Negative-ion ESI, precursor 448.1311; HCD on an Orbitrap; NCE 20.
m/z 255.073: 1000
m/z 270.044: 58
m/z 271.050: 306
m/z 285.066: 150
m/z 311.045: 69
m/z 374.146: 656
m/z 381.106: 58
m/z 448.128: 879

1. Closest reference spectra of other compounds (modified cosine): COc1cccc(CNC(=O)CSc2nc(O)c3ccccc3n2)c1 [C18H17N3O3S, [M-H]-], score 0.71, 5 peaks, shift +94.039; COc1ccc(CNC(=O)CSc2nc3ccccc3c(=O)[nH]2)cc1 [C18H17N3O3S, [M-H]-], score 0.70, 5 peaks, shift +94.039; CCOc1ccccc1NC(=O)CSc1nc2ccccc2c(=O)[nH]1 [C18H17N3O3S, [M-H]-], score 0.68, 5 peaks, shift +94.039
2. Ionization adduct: [M-H]-
3. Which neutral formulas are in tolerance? C22H22F3N3O2S (-0.2 ppm), C19H26ClF6NS (+1.1 ppm), C11H28ClN9O4S2 (-2.3 ppm), C14H29FN3O8PS (-2.9 ppm), C11H24F5N5O6S (+3.6 ppm); 121 CHNOPSFCl formulas within 5 ppm
4. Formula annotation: C22H22F3N3O2S
5. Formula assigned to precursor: C22H21F3N3O2S-
6. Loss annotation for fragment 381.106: CH3F2N
7. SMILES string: COc1ccc(CNC(=O)CSc2nc3c(c(C(F)(F)F)c2C#N)CCCCC3)cc1
